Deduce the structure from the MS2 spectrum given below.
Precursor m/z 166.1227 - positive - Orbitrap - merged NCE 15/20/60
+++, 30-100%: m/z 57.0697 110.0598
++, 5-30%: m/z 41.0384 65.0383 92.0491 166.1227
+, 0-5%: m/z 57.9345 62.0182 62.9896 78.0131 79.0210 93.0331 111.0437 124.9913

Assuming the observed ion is [M+H]+, M is 166.1227 - 1.0073 = 165.1154 Da.
Restricting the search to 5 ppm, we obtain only C10H15NO (deviation +0.4 ppm, RDBE 4).
Diagnostic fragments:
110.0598 C6H8NO+, loss of butene (C4H8)
92.0491 C6H6N+, loss of C4H10O
65.0383 C5H5+, loss of C5H11NO
57.0697 C4H9+, loss of C6H7NO; butyl cation
41.0384 C3H5+, loss of C7H11NO
Fragment-to-structure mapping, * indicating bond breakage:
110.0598 *Oc1ccccc1N
92.0491 *c1ccccc1N
57.0697 *CC(C)C
Compound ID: 2-(2-methylpropoxy)aniline; molecular formula C10H15NO; SMILES CC(C)COc1ccccc1N
Likely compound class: Phenol ethers
